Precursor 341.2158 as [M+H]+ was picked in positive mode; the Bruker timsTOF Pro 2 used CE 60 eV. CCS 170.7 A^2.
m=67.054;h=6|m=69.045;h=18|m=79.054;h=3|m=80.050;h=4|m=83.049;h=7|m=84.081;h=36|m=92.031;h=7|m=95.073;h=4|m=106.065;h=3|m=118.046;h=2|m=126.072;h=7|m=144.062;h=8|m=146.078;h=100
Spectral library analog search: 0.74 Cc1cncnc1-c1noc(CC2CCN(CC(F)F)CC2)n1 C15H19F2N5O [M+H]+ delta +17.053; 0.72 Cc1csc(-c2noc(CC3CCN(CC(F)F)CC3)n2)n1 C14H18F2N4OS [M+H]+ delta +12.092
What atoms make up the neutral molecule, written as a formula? C17H26F2N4O
Neutral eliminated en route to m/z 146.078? C10H17N3O
Can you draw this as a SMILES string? O=C(CC1CCN(CC(F)F)CC1)NC1CCCC1n1ccnc1
